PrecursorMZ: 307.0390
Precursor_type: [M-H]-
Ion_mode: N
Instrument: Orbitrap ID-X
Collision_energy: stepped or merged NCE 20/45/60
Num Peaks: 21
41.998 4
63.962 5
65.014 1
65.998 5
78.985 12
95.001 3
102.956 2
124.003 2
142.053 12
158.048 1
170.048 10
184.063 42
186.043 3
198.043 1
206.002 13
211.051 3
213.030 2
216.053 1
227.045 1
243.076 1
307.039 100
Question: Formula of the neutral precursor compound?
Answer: C13H12N2O5S
Question: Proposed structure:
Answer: COC(=O)c1c(S(C)(=O)=O)[nH]c(-c2ccccc2)nc1=O
